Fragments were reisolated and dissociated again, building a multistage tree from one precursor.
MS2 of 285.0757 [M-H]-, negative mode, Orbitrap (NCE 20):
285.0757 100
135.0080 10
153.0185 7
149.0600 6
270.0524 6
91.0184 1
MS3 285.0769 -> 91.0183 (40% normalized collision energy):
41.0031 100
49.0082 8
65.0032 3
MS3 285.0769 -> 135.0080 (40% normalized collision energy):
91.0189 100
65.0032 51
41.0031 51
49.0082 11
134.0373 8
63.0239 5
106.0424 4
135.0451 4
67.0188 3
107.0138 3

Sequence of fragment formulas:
C16H13O5- -(C10H10O4)-> C6H3O-
C16H13O5- -(C9H10O2)-> C7H3O3-
{"formula": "C16H14O5", "class": "Phenylpropanoids and polyketides / Linear 1,3-diarylpropanoids", "name": "Homobutein", "smiles": "c1(O)ccc(C=CC(=O)c2ccc(O)cc2O)cc1OC", "main_family": "Fabaceae"}
